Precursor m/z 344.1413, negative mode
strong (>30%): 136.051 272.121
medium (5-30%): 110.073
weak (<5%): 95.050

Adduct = [M-H]-
Neutral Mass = 345.1489
Formula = C18H20FN3O3
Fragments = 272.121 C15H15FN3O-, 136.051 C6H6N3O-, 110.073 C5H8N3-
Groups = carboxylic acid; amide; benzene ring; pyrazole; aryl fluoride
Smiles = Cc1nn(CCC(=O)O)c(C)c1NC(=O)C1CCc2cc(F)ccc21
Name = 3-[4-(5-fluoro-2,3-dihydro-1H-indene-1-amido)-3,5-dimethyl-1H-pyrazol-1-yl]propanoic acid
Instrument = Bruker timsTOF Pro 2
Collision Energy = 40 eV
Ccs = 179.9
